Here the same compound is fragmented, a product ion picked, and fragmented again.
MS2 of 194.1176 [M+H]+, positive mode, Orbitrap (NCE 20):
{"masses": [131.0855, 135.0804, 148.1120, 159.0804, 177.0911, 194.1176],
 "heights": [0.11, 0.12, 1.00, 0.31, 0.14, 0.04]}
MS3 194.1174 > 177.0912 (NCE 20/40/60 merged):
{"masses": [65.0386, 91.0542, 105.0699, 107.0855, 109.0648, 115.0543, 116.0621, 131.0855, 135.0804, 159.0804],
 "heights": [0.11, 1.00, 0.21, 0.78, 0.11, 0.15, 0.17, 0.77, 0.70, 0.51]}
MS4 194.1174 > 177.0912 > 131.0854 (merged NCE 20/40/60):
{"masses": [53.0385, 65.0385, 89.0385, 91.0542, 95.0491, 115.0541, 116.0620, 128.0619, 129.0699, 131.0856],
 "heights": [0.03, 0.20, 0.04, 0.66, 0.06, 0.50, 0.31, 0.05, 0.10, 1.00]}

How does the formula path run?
C11H16NO2+ -(H3N)-> C11H13O2+ -(CH2O2)-> C10H11+
{"formula": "C11H15NO2", "smiles": "Cc1ccc(CC(N)C(=O)O)cc1C"}
